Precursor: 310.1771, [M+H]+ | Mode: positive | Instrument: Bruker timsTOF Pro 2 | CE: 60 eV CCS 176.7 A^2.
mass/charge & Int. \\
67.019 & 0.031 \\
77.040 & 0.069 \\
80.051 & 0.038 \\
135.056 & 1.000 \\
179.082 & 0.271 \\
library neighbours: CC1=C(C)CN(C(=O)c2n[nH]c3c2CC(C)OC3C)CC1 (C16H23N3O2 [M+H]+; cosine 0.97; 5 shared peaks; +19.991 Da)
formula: C15H23N3O4
smiles: CC1Cc2c(C(=O)NC3(CO)CCOCC3)n[nH]c2C(C)O1
